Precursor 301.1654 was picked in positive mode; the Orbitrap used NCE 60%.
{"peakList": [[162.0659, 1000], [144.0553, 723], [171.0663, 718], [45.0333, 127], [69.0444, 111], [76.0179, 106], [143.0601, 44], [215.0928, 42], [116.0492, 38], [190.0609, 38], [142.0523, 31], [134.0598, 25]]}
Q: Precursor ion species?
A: [M+H]+
Q: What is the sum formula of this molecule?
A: C16H20N4O2
Q: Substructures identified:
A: amide; pyridine; morpholine; pyrazole
Q: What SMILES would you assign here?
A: CCC1(C)COCCN1C(=O)c1cc(-n2cccn2)ccn1
